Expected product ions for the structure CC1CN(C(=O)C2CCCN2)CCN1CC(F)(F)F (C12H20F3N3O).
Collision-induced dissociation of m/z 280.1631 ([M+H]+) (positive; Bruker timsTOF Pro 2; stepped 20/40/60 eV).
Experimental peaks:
strong (>30%): 280.164 183.111 70.065
medium (5-30%): 126.053
